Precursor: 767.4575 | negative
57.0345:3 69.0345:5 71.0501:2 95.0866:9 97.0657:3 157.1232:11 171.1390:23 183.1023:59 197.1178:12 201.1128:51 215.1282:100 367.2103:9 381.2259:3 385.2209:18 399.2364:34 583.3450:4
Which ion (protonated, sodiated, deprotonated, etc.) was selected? [M-H]-. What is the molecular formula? C41H68O13. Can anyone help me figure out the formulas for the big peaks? 215.1282 C11H19O4-, 201.1128 C10H17O4-, 183.1023 C10H15O3-. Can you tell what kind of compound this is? Organic acids and derivatives > Carboxylic acids and derivatives > Tetracarboxylic acids and derivatives. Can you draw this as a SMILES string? CCC(O)CC1CCC(C(C)C(=O)OC(C)CC2CCC(C(C)C(=O)OC(C)CC3CCC(C(C)C(=O)OC(C)CC4CCC(C(C)C(=O)O)O4)O3)O2)O1. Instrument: Orbitrap ID-X. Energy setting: NCE 30.
